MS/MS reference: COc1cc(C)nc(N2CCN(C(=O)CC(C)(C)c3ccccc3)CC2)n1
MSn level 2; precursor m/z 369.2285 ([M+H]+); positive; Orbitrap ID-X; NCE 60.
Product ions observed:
70.0649 68 C4H8N+
91.0539 708
109.0758 82 C6H9N2+
119.0853 915 C9H11+
123.0550 50 C6H7N2O+
140.0818 76 C6H10N3O+
166.0975 999 C8H12N3O+
209.1402 66 C10H17N4O+
